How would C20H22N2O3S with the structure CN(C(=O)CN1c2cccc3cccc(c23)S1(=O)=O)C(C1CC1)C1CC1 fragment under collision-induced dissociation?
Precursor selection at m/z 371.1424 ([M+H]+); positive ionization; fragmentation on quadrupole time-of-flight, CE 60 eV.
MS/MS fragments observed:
65.039:7[C5H5+] 67.055:39[C5H7+] 77.039:13[C6H5+] 79.055:5[C6H7+] 80.062:5[C6H8+] 91.055:9[C7H7+] 93.071:19[C7H9+] 95.086:34[C7H11+] 127.055:100[C10H7+] 154.066:32[C11H8N+] 170.061:3 172.023:4[C10H6NS+] 173.030:17[C10H7NS+] 218.028:5[C11H8NO2S+]
